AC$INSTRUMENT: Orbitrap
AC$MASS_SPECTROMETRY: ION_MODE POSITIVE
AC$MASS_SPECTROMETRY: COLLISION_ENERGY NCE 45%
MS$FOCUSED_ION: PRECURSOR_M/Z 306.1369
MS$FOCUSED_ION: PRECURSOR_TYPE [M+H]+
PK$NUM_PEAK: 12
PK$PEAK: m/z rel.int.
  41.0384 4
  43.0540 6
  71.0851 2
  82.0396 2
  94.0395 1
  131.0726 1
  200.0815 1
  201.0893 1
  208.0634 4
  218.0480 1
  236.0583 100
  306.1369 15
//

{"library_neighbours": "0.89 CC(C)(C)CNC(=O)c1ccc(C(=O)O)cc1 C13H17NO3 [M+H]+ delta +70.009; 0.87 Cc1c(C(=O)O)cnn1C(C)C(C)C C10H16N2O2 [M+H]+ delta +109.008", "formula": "C16H20ClN3O", "fragments": "236.0583 C11H11ClN3O+, 208.0634 C10H11ClN3+, 43.0540 C3H7+, 41.0384 C3H5+", "smiles": "Cc1c(Cl)cccc1-n1ccnc(NCCC(C)C)c1=O"}
